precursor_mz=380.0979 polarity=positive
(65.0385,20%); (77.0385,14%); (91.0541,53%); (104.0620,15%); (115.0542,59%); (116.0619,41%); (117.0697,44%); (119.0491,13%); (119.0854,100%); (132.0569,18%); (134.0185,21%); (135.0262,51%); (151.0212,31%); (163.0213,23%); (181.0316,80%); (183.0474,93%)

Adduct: [M+H]+
Formula: C18H21NO4S2
Diagnostic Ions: 91.0541 = benzyl/tropylium
Smiles: Cc1ccc(CCS(=O)(=O)NC2CS(=O)(=O)Cc3ccccc32)cc1
Instrument: Orbitrap ID-X, MSn scans merged into one pseudo-MS2
Collision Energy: stepped or merged NCE 15/20/40/60
